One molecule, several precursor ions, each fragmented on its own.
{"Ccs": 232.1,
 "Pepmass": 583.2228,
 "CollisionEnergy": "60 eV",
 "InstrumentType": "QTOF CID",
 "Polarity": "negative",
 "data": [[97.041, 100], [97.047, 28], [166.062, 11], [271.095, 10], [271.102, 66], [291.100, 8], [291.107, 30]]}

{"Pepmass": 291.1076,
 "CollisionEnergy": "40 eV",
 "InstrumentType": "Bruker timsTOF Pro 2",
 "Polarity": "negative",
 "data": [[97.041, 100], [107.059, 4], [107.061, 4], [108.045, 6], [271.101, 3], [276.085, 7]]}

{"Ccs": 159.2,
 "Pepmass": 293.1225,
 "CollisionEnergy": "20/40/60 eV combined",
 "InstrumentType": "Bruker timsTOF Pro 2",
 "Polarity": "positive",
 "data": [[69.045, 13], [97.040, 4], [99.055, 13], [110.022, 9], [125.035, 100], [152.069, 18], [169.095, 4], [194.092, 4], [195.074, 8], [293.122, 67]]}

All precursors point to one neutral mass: 292.1150 from 583.2228 as [2M-H]-, 292.1149 from 291.1076 as [M-H]-, 292.1152 from 293.1225 as [M+H]+.
What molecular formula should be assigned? C11H15F3N4O2. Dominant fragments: from the [M-H]- precursor, 276.085 C10H11F3N4O2-, 108.045 C6H6NO-, 107.061 C6H7N2-, 97.041 C4H5N2O-. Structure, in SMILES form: Cn1cc(C(=O)NC2CCN(CC(F)(F)F)C2)[nH]c1=O.
